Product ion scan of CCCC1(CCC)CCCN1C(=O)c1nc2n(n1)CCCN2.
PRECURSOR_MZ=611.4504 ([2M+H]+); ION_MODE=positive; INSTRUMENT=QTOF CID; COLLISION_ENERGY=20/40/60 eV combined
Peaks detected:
high [30-100%] | 306.2291
mid [5-30%] | 151.0618 / 168.0887
low [0-5%] | 180.0895
